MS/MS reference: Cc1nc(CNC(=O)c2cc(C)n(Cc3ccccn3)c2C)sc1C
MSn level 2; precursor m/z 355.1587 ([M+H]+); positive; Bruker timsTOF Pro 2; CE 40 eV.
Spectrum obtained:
213.1029	999	C13H13N2O+
198.0795	89	C12H10N2O+
185.1079	112	C12H13N2+
170.0837	35	C11H10N2+
121.0525	26
92.0499	121	C6H6N+
